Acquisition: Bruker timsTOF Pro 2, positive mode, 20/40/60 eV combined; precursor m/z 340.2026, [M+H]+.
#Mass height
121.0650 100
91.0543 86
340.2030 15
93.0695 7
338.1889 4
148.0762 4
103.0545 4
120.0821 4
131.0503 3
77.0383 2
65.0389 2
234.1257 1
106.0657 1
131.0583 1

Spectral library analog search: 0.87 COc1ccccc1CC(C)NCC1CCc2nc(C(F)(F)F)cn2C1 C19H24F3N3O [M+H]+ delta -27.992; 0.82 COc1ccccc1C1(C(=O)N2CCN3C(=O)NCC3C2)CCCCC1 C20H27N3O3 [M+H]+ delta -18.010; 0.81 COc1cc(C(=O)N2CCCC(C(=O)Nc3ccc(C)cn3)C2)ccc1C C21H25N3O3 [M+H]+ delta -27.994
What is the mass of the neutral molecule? 339.1947
Formulas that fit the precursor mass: C20H25N3O2 (+1.9 ppm), C17H29ClF3N (+3.7 ppm), C18H24F3N3 (+9.1 ppm); 29 CHNOPSFCl formulas within 10 ppm
Based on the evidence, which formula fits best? C20H25N3O2
Give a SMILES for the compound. CCN1C(=O)CC(CNCc2ccccc2OC)C1c1cccnc1
